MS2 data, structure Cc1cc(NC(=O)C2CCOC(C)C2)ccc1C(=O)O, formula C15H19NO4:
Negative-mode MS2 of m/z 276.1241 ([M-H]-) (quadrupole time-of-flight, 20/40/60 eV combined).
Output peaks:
Mass & abundance & annotation \\
106.0657 & 580 & C7H8N- \\
150.0559 & 34 & C8H8NO2- \\
232.1336 & 493 & C14H18NO2- \\
276.1243 & 999 & C15H18NO4- \\
